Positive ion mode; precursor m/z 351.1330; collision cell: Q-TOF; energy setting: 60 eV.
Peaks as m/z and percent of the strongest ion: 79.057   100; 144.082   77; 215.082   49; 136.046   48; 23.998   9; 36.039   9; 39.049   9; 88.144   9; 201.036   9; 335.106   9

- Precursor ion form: [M+H]+
- Proposed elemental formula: C18H17F3N2O2
- Best-matching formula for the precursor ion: C18H18F3N2O2+
- Give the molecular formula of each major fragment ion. 23.998 C2+
- Translate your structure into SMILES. O=C(O)c1cccc(CNc2ccc3c(c2)CN(CC(F)(F)F)C3)c1
